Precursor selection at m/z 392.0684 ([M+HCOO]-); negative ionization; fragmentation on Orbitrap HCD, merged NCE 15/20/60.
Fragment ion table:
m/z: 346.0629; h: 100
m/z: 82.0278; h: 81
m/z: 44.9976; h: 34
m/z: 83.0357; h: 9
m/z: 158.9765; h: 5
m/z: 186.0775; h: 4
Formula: C16H15Cl2N5
Name: N-{4-[(2,6-dichlorobenzyl)amino]benzyl}-1H-1,2,4-triazol-5-amine
Smiles: Clc1cccc(Cl)c1CNc1ccc(CNc2ncn[nH]2)cc1
